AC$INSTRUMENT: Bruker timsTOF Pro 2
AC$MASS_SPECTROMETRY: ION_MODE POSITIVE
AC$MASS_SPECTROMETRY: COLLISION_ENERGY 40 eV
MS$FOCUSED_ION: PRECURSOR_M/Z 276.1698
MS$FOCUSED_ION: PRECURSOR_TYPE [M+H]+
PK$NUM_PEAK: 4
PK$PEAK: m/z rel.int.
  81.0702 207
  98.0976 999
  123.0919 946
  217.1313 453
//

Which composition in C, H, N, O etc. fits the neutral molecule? C15H21N3O2. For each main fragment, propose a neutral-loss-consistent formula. 123.0919 C7H11N2+; 98.0976 C6H12N+; 81.0702 C6H9+. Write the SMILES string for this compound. CC(=O)NC1(c2noc(C3CC=CC3)n2)CCCCC1. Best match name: N-{1-[5-(cyclopent-3-en-1-yl)-1,2,4-oxadiazol-3-yl]cyclohexyl}acetamide.
